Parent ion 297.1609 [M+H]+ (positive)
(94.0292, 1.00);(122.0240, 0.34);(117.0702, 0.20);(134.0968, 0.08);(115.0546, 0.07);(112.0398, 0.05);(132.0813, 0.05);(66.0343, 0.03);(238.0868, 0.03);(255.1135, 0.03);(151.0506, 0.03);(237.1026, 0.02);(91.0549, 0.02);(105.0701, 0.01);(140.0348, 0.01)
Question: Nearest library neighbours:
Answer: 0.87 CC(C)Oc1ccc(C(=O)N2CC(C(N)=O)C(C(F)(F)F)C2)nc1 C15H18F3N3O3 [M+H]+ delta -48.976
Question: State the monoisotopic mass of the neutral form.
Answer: 296.1525
Question: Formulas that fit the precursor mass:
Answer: C8H21FN8OS (-2.3 ppm), C10H22ClFN6O (+2.9 ppm), C18H20N2O2 (+3.9 ppm), C13H18F2N6 (-8.4 ppm); 25 CHNOPSFCl formulas within 10 ppm
Question: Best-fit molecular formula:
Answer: C18H20N2O2
Question: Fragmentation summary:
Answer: 122.0240 C6H4NO2+, 117.0702 C9H9+, 94.0292 C5H4NO+
Question: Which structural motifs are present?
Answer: amide; benzene ring; pyridine
Question: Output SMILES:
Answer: CC(C)Oc1cccc(C(=O)N2CCc3ccccc3C2)n1
Question: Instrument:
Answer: Bruker timsTOF Pro 2
Question: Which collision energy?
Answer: 40 eV
Question: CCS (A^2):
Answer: 175.6
